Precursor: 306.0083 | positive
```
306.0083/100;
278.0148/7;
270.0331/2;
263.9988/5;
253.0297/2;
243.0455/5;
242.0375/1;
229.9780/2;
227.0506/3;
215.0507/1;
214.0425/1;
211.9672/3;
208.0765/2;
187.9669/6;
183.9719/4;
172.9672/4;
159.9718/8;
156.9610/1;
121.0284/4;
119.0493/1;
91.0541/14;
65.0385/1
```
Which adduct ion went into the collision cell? [M+H]+
Neutral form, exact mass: 305.0010
Formulas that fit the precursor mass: C15H9Cl2NO2 (0.0 ppm), C7H9F2NO8S (-2.2 ppm), C11H10ClFNO4P (-3.2 ppm); 27 CHNOPSFCl formulas within 5 ppm
What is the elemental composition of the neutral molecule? C15H9Cl2NO2
Neutral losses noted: CO (carbon monoxide) to 278.0148
Structure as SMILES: O=c1cc(Nc2cc(Cl)cc(Cl)c2)c2ccccc2o1
MS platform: Orbitrap ID-X
Collision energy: stepped or merged NCE 20/60
